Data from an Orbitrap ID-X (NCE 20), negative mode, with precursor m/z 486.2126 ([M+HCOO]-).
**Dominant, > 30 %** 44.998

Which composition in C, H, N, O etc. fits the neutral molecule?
C25H31NO6
Compound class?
Lipids and lipid-like molecules > Steroids and steroid derivatives > Pregnane steroids
Molecule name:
Deflazacort
Any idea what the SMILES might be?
CC(=O)OCC(=O)C12N=C(C)OC1CC1C3CCC4=CC(=O)C=CC4(C)C3C(O)CC12C
